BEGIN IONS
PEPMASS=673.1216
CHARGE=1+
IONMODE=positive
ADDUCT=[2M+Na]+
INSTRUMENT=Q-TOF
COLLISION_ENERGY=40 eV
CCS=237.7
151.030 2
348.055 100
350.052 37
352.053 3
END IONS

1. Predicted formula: C14H16ClN3O2S
2. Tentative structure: COc1cc(Cl)ccc1CNC(=O)N(C)Cc1nccs1
